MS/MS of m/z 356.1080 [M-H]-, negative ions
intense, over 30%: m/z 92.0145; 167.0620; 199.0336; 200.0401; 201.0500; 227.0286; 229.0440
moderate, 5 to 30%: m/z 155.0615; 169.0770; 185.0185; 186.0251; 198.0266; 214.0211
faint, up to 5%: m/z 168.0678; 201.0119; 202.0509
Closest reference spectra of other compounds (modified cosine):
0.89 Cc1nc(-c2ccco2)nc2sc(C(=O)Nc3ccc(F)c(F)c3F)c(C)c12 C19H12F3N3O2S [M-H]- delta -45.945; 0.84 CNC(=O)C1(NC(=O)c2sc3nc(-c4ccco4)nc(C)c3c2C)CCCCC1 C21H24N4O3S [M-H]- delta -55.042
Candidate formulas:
C9H21FN7O3PS (+1.3 ppm), C12H18F3N3O6 (+1.4 ppm), C18H19N3O3S (+1.6 ppm), C15H26ClF2NS2 (-2.9 ppm), C13H23ClF2N3O2P (-8.9 ppm); 85 CHNOPSFCl formulas within 10 ppm
Proposed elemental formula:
C18H19N3O3S
Candidate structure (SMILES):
Cc1nc(-c2ccco2)nc2sc(C(=O)NCC3CCOC3)c(C)c12
Compound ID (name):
2-(furan-2-yl)-4,5-dimethyl-N-[(oxolan-3-yl)methyl]thieno[2,3-d]pyrimidine-6-carboxamide
Instrument:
Bruker timsTOF Pro 2
Energy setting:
60 eV
Collision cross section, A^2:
191.8
